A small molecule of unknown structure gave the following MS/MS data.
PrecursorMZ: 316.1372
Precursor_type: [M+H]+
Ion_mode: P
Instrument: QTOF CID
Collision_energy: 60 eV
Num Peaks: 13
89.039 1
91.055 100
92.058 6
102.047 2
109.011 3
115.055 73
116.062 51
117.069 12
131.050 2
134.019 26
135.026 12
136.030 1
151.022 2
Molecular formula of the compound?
C18H21NO2S
SMILES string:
O=S1(=O)CCC(NCCCc2ccccc2)c2ccccc21
